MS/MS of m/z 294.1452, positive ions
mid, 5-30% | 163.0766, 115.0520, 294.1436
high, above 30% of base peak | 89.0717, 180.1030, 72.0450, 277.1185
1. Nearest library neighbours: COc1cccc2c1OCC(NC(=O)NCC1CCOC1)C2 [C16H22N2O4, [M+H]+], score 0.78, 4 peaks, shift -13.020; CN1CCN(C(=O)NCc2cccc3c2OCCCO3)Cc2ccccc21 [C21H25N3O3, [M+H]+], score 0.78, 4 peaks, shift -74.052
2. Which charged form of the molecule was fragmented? [M+H]+
3. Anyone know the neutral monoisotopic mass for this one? 293.1376
4. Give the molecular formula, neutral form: C14H19N3O4
5. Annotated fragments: 180.1030 C10H14NO2+, 89.0717 C3H9N2O+, 72.0450 C3H6NO+
6. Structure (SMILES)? COc1cccc2c1OCC(NC(=O)NCCC(N)=O)C2
7. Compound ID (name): 3-{[(8-methoxy-3,4-dihydro-2H-1-benzopyran-3-yl)carbamoyl]amino}propanamide
8. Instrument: Bruker timsTOF Pro 2
9. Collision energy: 20 eV
10. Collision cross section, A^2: 169.8
